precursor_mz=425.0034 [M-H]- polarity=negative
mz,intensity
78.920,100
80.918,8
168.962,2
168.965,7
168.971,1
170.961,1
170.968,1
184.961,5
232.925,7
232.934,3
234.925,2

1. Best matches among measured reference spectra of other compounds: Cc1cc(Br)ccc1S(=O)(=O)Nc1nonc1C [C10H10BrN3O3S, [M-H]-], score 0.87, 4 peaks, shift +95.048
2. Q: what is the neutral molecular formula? C14H15BrN6O3S
3. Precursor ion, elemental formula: C14H14BrN6O3S-
4. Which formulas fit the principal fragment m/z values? 168.965 C7H6Br-; 78.920 Br-
5. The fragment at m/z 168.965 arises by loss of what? C7H8N6O3S
6. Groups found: sulfonamide; benzene ring; aryl bromide
7. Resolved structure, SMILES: Cc1nc(Cn2nnc(NS(=O)(=O)c3ccc(Br)c(C)c3)c2C)no1
8. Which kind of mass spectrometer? Bruker timsTOF Pro 2
9. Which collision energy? 60 eV
10. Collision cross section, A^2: 192.2
